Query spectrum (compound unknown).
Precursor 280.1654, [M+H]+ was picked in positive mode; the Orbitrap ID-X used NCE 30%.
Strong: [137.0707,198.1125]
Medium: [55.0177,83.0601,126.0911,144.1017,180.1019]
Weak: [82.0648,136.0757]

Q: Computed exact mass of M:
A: 279.1583
Q: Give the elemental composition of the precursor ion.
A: C14H22N3O3+
Q: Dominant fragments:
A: 198.1125 C10H16NO3+; 180.1019 C10H14NO2+; 144.1017 C7H14NO2+; 137.0707 C7H9N2O+; 126.0911 C7H12NO+; 83.0601 C4H7N2+; 55.0177 C3H3O+
Q: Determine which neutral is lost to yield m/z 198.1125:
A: C4H6N2
Q: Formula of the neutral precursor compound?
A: C14H21N3O3
Q: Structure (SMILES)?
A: Cc1cnn(CCC(=O)N2CCC(CC(=O)O)CC2)c1
